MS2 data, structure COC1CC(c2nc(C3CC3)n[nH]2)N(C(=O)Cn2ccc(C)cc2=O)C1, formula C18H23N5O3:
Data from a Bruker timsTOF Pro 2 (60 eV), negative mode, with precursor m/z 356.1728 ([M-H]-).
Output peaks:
108.0445 513 C6H6NO-
108.0566 97 C5H6N3-
133.0516 741 C6H5N4-
134.0724 147 C7H8N3-
146.0724 123 C8H8N3-
147.0801 146
148.0878 999 C8H10N3-
149.0855 203
158.0722 360 C9H8N3-
173.0837 525 C9H9N4-
175.0988 475 C9H11N4-
207.1251 217 C10H15N4O-
